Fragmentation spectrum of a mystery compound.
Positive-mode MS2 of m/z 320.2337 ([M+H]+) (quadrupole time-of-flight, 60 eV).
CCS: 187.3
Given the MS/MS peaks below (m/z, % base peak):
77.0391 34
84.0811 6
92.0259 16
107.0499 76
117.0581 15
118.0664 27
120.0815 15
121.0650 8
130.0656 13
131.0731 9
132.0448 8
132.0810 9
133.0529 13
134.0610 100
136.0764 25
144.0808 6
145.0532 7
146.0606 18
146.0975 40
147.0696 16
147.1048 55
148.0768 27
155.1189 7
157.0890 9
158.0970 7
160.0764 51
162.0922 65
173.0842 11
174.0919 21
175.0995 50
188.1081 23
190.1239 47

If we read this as [M+H]+, the neutral should be 320.2337 - 1.0073 = 319.2264 Da.
11 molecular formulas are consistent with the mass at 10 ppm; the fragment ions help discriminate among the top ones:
C18H29N3O2 +1.4 ppm, 98%
C13H30ClN7 +4.1 ppm, 64%
C14H25N9 +9.8 ppm, 39%
Unlike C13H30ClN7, C18H29N3O2 can explain m/z 155.1189, namely as C8H15N2O+.
Record: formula C18H29N3O2; mass accuracy +1.4 ppm; RDBE 6; chosen by fragment support.
Product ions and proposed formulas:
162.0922 C10H12NO+, loss of C8H18N2O
160.0764 C10H10NO+, loss of C8H20N2O
147.1048 C10H13N+, loss of C8H17N2O2
134.0610 C8H8NO+, loss of C10H22N2O
107.0499 C7H7O+, loss of C11H23N3O
The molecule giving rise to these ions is CCCN(CC)C(=O)NC1CCCN(c2cccc(OC)c2)C1 (C18H29N3O2).
